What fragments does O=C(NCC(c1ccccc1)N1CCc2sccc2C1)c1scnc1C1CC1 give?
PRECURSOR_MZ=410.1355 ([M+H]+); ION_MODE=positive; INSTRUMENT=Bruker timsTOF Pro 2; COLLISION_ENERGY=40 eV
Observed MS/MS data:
tall (>30%) at m/z 124.022 / 152.017.
medium (5-30%) at m/z 91.055 / 97.012 / 271.091.
Collision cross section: 198.7
